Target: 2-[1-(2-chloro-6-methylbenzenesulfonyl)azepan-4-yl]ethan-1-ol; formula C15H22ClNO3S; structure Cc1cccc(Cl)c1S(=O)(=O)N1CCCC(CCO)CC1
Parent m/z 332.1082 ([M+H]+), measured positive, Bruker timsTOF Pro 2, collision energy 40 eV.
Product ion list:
m/z & Intensität \\
67.054 & 4 \\
70.065 & 21 \\
81.070 & 4 \\
82.065 & 7 \\
83.086 & 7 \\
84.081 & 9 \\
95.086 & 9 \\
96.082 & 15 \\
98.097 & 29 \\
99.105 & 23 \\
100.077 & 4 \\
110.097 & 12 \\
112.113 & 100 \\
114.092 & 6 \\
124.113 & 11 \\
125.016 & 28 \\
126.129 & 10 \\
128.108 & 40 \\
142.124 & 23 \\
CCS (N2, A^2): 167.9
